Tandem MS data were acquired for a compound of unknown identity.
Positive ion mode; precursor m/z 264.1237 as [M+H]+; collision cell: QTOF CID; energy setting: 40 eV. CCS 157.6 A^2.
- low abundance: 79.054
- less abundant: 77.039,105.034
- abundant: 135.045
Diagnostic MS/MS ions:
135.045 = methylenedioxybenzyl or methoxybenzoyl; 77.039 = phenyl
Which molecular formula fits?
C14H17NO4
Determine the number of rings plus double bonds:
7
SMILES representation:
CN(Cc1ccc2c(c1)OCO2)C(=O)C1CCCO1
